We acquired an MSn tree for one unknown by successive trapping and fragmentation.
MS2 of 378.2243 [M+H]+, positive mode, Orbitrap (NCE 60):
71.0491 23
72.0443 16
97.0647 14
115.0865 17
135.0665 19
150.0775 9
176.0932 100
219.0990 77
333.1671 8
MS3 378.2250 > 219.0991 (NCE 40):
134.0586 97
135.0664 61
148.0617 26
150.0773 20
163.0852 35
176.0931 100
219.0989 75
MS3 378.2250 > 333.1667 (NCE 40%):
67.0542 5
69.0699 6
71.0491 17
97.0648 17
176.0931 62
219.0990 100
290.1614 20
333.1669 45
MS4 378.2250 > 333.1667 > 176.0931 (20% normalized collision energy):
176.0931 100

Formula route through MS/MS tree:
C17H28N7O3+ -(C8H17NO2)-> C9H11N6O+
C17H28N7O3+ -(C2H7N)-> C15H21N6O3+ -(C7H11NO3)-> C8H10N5+
- Molecular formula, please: C17H27N7O3
- Proposed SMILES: CN(C)C(=O)NCCN(C)c1ncnc2c1ncn2CC(O)C1CCCO1
